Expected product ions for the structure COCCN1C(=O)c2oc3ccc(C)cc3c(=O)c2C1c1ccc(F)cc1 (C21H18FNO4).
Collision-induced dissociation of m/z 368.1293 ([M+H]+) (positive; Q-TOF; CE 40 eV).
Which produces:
mz,intensity,formula
103.0556,36,
123.0613,79,
135.0449,47,
161.0623,28,
174.0722,65,
202.0667,51,
212.0713,25,
214.0510,55,
214.0866,23,C13H12NO2+
240.0674,95,
242.0822,70,
252.0585,26,C16H9FO2+
265.0694,50,C17H10FO2+
267.0829,54,C17H12FO2+
280.1140,33,C18H15FNO+
295.0770,25,C18H12FO3+
308.0730,29,C18H11FNO3+
308.1088,75,C19H15FNO2+
336.1041,100,C20H15FNO3+
Collision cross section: 185.7
